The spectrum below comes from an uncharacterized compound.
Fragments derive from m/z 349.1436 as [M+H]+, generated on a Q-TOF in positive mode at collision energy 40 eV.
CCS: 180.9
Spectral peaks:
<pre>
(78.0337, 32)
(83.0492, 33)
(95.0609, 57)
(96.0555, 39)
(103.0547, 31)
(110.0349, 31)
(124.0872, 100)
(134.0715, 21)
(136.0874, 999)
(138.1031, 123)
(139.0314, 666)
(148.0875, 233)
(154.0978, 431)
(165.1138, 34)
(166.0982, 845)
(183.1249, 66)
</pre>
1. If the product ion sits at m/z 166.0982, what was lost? C9H10ClNO
2. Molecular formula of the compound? C17H21ClN4O2
3. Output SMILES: Cc1nnc(C2OCCC2CNC(=O)Cc2cccc(C)c2Cl)[nH]1
4. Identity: 2-(2-chloro-3-methylphenyl)-N-{[(2S,3S)-2-(5-methyl-4H-1,2,4-triazol-3-yl)oxolan-3-yl]methyl}acetamide
